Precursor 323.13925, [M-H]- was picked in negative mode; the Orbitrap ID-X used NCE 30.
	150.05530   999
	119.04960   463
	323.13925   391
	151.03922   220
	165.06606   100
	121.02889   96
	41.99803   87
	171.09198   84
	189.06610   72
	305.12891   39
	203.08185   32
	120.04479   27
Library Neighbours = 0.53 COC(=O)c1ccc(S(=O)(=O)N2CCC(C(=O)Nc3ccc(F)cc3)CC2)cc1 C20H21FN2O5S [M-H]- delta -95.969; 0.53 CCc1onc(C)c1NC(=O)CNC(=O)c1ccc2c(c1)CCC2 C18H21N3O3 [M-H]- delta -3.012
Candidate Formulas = C14H21ClN6O (0.0 ppm), C11H24N4O5S (-0.7 ppm), C9H18F2N8O3 (-1.4 ppm), C11H21F5N2O3 (-2.2 ppm), C19H20N2O3 (-2.7 ppm); 22 CHNOPSFCl formulas within 5 ppm
Formula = C19H20N2O3
Fragments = 171.09198 C11H11N2-, 150.05530 C8H8NO2-, 121.02889 C7H5O2-, 119.04960 C8H7O-, 41.99803 CNO-
Smiles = O=C(c1ccc(OC)cc1)N1N=C(CC)CC1(O)c1ccccc1
